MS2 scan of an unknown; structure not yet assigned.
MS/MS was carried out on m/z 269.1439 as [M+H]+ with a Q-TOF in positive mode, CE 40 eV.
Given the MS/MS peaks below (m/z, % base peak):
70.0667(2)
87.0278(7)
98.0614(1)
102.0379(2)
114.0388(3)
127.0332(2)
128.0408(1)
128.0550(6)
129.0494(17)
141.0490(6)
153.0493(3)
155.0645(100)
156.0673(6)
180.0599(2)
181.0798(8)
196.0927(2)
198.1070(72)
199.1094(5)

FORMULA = C12H20N4OS
SMILES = Cc1nc(N2CCN(C(=O)C(C)N)CC2)sc1C
